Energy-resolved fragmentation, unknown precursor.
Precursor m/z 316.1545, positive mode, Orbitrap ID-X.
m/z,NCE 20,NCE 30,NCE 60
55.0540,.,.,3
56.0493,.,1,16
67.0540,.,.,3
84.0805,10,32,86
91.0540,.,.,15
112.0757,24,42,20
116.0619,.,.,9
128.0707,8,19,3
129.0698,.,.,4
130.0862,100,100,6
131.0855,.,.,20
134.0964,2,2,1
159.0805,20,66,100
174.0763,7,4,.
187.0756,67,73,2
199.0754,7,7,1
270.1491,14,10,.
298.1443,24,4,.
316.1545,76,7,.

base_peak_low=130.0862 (C6H12NO2+); base_peak_high=159.0805 (C11H11O+)
Which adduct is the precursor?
[M+H]+
Identify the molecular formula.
C18H21NO4
Report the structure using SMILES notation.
Cc1ccc2c(CC(=O)N3CCCC(C(=O)O)C3)coc2c1C
